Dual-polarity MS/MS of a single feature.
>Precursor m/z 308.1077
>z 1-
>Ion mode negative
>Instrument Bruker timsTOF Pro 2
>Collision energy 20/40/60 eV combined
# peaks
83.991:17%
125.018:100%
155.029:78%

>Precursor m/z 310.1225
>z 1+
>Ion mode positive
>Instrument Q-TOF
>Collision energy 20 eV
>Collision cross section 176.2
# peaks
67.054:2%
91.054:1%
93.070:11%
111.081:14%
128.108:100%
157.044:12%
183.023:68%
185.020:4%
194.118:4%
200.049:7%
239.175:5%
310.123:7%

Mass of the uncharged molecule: 309.1150 from 308.1077 as [M-H]-; 309.1152 from 310.1225 as [M+H]+.
1. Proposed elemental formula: C14H19N3O3S
2. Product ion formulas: from the [M-H]- precursor, 155.029 C6H7N2OS-; 125.018 C5H5N2S-; 83.991 C3H2NS-
3. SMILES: O=C(Nc1nc2c(s1)COCC2)NC1CC(CO)C2CC12
